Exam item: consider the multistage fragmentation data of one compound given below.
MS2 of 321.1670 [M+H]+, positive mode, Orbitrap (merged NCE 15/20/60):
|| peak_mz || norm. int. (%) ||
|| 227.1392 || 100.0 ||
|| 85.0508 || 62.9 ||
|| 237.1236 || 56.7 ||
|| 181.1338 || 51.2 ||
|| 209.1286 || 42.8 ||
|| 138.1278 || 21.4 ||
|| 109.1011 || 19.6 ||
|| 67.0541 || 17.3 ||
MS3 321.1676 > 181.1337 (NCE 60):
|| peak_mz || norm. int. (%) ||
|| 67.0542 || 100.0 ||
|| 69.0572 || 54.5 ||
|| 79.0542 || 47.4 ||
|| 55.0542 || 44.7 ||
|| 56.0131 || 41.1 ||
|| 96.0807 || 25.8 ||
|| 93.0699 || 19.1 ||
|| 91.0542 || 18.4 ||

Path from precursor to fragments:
C14H21N6O3+ -(C4H4N4O2)-> C10H17N2O+
{"formula": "C14H20N6O3", "smiles": "CCC1CCC2(CC1)NC(=O)N(CC(=O)Nc1ncn[nH]1)C2=O"}
